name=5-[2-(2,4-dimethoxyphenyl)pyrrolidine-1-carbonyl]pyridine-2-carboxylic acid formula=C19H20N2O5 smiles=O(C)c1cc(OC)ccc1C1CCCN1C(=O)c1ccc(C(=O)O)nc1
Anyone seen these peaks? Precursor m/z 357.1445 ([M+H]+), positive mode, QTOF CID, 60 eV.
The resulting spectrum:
Tall (30-100%):
199.063 190.088 189.092 184.041 165.054 161.060 133.029 78.035
